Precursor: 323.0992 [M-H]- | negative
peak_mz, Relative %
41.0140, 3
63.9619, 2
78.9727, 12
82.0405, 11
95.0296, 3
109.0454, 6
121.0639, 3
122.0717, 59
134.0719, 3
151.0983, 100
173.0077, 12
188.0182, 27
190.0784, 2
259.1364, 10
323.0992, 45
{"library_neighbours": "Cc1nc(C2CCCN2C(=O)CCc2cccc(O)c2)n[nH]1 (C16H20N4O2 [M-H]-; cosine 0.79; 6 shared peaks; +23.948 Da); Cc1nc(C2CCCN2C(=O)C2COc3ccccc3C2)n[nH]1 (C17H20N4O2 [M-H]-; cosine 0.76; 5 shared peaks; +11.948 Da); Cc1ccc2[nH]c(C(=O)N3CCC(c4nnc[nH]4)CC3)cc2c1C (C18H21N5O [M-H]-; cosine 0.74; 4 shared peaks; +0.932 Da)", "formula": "C14H17FN4O2S", "fragments": "188.0182 C7H7FNO2S-; 151.0983 C7H11N4-; 122.0717 C6H8N3-", "smiles": "Cc1nc(C2CCCN2S(=O)(=O)Cc2cccc(F)c2)n[nH]1", "name": "3-{1-[(3-FLUOROPHENYL)METHANESULFONYL]PYRROLIDIN-2-YL}-5-METHYL-4H-1,2,4-TRIAZOLE", "instrument": "Orbitrap ID-X", "collision_energy": "stepped or merged NCE 20/30/60"}
